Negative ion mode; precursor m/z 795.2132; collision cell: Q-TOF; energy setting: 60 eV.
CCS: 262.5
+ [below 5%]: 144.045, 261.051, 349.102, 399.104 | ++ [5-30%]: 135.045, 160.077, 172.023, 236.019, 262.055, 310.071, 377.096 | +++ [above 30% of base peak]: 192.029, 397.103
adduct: [2M-H]-
formula: C21H19FN2O3S
fragments: 192.029 C10H7FNS-, 160.077 C10H10NO-, 135.045 C8H7O2-
smiles: O=C(c1csc(Cc2ccccc2F)n1)N1CCOC(c2cccc(O)c2)C1
name: 3-(4-{2-[(2-fluorophenyl)methyl]-1,3-thiazole-4-carbonyl}morpholin-2-yl)phenol
